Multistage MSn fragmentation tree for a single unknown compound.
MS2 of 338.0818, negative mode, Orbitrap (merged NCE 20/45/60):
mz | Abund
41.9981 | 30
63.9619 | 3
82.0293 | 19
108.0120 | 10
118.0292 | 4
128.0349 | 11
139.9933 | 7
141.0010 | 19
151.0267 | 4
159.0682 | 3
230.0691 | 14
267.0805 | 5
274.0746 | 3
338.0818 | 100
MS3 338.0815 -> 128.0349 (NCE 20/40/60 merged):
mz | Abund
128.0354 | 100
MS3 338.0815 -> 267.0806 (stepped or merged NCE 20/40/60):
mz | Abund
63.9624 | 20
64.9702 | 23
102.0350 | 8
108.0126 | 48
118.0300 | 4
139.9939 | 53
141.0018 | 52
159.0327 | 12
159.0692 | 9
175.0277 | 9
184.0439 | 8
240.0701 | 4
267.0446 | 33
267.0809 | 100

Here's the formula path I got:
C14H16N3O5S- -(C2HNO2)-> C12H15N2O3S-
adduct: [M-H]-
formula: C14H17N3O5S
smiles: O=C(NC1CCC(=O)NC1=O)c1ccc(S(=O)(=O)N(C)C)cc1
